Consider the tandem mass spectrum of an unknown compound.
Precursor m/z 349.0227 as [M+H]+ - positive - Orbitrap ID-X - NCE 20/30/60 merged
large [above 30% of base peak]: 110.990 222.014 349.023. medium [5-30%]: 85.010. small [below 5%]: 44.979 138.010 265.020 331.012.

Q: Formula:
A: C16H13ClN2OS2
Q: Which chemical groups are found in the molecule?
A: amide, benzene ring, thiophene, thiazole, aryl chloride
Q: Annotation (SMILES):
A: O=C(NCCc1csc(-c2ccc(Cl)cc2)n1)c1cccs1
